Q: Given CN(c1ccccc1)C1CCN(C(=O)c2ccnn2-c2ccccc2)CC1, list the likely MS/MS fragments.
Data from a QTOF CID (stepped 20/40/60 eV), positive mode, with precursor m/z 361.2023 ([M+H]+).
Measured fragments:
m/z 89.0396  2, 108.0815  2, 116.0505  9, 120.0817  2, 130.0304  2, 142.0539  3, 144.0460  4, 145.0411  3, 171.0564  100, 212.0829  9, 254.1297  31, 361.2026  23
